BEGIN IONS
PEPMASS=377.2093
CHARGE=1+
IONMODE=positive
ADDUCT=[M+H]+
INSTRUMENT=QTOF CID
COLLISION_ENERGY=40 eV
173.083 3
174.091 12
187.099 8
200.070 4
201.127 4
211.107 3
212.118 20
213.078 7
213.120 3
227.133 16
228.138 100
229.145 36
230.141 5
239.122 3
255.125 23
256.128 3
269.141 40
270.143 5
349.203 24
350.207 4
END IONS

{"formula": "C21H24N6O", "groups": "amide; benzene ring; alkyne", "smiles": "C#CCCC1(CCC(=O)Nc2cccc(-c3nnc4n3CCCCC4)c2)N=N1"}
